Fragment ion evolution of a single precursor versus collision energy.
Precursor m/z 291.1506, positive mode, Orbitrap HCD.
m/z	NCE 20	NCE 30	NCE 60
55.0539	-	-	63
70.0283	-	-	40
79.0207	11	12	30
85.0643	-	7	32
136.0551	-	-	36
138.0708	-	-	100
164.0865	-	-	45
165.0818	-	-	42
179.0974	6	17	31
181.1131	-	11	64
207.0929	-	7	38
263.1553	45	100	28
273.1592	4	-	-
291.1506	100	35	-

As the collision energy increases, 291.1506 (C16H20FN2O2+) gives way to 138.0708 (C8H9FN+) as the dominant ion.
- So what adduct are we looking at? [M+H-H2O]+
- Give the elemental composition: C16H21FN2O3
- Proposed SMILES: c1(F)ccc(N2CCN(C(=O)CC(C)CC(=O)O)CC2)cc1
